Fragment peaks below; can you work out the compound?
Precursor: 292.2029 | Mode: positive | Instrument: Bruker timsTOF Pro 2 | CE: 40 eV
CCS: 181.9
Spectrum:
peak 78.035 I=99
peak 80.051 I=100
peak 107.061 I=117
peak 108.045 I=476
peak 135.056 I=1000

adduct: [M+H]+
formula: C16H25N3O2
smiles: CNc1ncccc1C(=O)NCCC1CC(C)OC(C)C1
